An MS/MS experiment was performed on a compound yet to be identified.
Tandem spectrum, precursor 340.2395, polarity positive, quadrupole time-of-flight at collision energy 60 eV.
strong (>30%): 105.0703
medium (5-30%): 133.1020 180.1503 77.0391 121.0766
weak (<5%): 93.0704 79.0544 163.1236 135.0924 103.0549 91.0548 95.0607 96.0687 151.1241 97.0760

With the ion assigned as [M+H]+, the free molecule has mass 340.2395 - 1.0073 = 339.2322.
My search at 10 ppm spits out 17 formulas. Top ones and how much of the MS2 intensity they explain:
C18H30FN3O2 +0.1 ppm, 100%
C19H34NO2P -1.5 ppm, 82%
C21H29N3O +3.4 ppm, 100%
C18H33N3OS -6.5 ppm, 100%
C14H26FN9 +8.0 ppm, 100%
Product-ion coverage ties C21H29N3O with C14H26FN9; formula assigned as C21H29N3O (+3.4 ppm, RDBE 9).
Sub-formulas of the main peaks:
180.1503 C10H18N3+, loss of C11H12O
163.1236 C10H15N2+, loss of C11H15NO
133.1020 C10H13+, loss of C11H17N3O
121.0766 C7H9N2+, loss of C14H21NO
93.0704 C7H9+, loss of C14H21N3O
79.0544 C6H7+, loss of C15H23N3O
77.0391 C6H5+, loss of C15H25N3O; phenyl
The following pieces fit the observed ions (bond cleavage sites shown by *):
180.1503 *N1CCCC(Cc2nccn2C)C1
163.1236 *CCCC(C*)Cc1nccn1C
133.1020 *C(C)(C)c1ccccc1C
93.0704 *c1ccccc1C
Name: 2-methyl-1-{3-[(1-methyl-1H-imidazol-2-yl)methyl]piperidin-1-yl}-2-(2-methylphenyl)propan-1-one; Formula: C21H29N3O; SMILES: Cc1ccccc1C(C)(C)C(=O)N1CCCC(Cc2nccn2C)C1
